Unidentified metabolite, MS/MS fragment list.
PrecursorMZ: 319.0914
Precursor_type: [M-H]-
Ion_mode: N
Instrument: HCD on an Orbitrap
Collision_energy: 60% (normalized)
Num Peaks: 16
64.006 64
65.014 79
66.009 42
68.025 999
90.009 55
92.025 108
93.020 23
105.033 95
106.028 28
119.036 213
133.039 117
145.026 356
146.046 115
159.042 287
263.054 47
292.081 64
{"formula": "C14H11F3N6", "smiles": "FC(F)(F)c1cccc(CNc2cc(-n3cncn3)ncn2)c1"}
